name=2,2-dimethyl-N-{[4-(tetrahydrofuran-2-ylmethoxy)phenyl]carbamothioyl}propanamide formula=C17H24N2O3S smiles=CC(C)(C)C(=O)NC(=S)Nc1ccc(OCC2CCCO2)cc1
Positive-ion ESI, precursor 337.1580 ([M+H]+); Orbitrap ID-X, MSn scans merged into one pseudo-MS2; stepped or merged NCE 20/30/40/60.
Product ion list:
57.070 [44] "C4H9+"; 84.081 [9] "C5H10N+"; 85.065 [7] "C5H9O+"; 102.091 [100] "C5H12NO+"; 110.060 [9] "C6H8NO+"; 194.118 [21] "C11H16NO2+"; 236.074 [4] "C12H14NO2S+"; 337.158 [29] "C17H25N2O3S+"
